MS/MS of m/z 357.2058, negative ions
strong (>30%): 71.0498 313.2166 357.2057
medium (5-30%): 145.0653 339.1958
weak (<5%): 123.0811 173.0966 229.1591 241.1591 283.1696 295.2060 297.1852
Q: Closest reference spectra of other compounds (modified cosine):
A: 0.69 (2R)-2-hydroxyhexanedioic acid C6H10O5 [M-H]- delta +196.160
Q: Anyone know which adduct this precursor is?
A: [M-H]-
Q: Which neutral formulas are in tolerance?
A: C15H27FN6O3 (+0.6 ppm), C16H31N4O3P (-0.8 ppm), C22H30O4 (-3.7 ppm), C14H31FN2O7 (+4.3 ppm); 17 CHNOPSFCl formulas within 5 ppm
Q: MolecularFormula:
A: C22H30O4
Q: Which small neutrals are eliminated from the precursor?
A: H2O (water) to 339.1958, CO2 (carbon dioxide) to 313.2166
Q: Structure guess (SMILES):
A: CC12CCC(=O)C=C1C=CC1C2CCC2(C)C1CCC2(O)CCC(=O)O
Q: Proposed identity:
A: Canrenoic acid
Q: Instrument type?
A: Orbitrap ID-X
Q: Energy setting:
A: stepped or merged NCE 20/45/60
